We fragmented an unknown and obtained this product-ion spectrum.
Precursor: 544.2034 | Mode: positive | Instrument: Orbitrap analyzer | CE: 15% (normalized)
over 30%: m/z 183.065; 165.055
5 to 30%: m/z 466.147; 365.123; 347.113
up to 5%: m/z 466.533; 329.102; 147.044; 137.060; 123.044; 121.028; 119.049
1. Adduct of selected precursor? [M+NH4]+
2. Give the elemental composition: C24H30O13
3. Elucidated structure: COc1ccc(C(=O)OC2C3C=COC(OC4OC(CO)C(O)C(O)C4O)C3C3(CO)OC23)cc1OC
4. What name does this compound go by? 6-O-Veratroylcatalpol
5. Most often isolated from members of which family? Plantaginaceae
